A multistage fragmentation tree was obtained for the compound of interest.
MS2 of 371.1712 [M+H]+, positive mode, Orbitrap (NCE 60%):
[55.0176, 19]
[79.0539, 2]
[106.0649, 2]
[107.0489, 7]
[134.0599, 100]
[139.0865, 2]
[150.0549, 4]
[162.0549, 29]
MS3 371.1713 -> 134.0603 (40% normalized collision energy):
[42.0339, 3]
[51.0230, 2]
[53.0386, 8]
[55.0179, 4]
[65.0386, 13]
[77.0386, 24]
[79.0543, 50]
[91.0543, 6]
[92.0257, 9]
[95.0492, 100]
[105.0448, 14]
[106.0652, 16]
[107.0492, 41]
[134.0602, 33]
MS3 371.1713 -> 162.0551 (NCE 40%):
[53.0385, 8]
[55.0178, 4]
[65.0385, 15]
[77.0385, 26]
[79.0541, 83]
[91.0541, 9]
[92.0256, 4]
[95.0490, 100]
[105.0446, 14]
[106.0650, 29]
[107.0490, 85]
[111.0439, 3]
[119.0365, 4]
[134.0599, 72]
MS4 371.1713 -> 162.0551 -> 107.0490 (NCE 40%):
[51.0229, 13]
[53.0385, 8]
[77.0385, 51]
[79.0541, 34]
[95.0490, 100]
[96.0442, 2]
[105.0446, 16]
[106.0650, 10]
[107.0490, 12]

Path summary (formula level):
C19H23N4O4+ -(C11H15N3O3)-> C8H8NO+
C19H23N4O4+ -(C10H15N3O2)-> C9H8NO2+ -(C2HNO)-> C7H7O+
Question: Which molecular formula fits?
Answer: C19H22N4O4
Question: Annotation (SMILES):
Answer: Cc1noc(C2CCCN(C(=O)CCN3C(=O)COc4ccccc43)C2)n1
